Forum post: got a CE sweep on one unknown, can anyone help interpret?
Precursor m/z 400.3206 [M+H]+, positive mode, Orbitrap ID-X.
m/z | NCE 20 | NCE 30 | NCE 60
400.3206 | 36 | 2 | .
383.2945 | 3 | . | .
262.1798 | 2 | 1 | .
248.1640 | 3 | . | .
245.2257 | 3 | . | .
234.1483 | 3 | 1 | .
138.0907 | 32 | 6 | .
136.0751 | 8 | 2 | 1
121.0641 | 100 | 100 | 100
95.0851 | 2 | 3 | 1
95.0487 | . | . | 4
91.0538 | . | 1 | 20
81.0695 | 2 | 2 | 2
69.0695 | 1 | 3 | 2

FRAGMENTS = 138.0907 C8H12NO+, 121.0641 C8H9O+, 91.0538 C7H7+
FORMULA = C26H41NO2
NP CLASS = Fatty acids > Fatty amides > N-acyl amines
SMILES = CCCCCC=CCC=CCCCCCCCC(=O)NCc1cccc(OC)c1
NAME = (9Z,12Z)-N-(3-Methoxybenzyl)Octadeca-9,12-Dienamide
